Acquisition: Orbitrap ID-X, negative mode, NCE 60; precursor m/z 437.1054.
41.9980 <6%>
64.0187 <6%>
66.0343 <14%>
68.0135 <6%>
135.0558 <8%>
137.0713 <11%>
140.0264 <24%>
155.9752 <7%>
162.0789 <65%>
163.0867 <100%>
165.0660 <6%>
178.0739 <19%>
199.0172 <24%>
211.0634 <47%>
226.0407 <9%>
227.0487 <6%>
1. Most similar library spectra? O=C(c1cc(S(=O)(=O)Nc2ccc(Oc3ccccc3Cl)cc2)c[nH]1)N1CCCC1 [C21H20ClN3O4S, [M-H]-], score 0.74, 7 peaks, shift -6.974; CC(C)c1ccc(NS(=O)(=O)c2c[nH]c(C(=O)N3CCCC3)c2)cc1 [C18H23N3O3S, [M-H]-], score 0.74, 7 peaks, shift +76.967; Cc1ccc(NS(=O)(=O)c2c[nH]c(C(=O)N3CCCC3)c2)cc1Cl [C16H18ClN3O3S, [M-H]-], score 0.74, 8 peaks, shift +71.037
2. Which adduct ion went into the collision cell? [M-H]-
3. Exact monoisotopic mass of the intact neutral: 438.1129
4. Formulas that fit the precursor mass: C19H23ClN4O4S (-0.4 ppm), C14H21Cl2F5N6 (+0.4 ppm), C20H18F4N4OS (-2.4 ppm); 142 CHNOPSFCl formulas within 5 ppm
5. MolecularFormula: C19H23ClN4O4S
6. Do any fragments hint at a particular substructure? 41.9980 = cyanate
7. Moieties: amide; sulfonamide; benzene ring; pyrrolidine; aryl chloride
8. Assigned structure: Cc1ccc(Cl)cc1NC(=O)CN(C)S(=O)(=O)c1c[nH]c(C(=O)N2CCCC2)c1
9. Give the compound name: N-(5-CHLORO-2-METHYLPHENYL)-2-[N-METHYL5-(PYRROLIDINE-1-CARBONYL)-1H-PYRROLE-3-SULFONAMIDO]ACETAMIDE
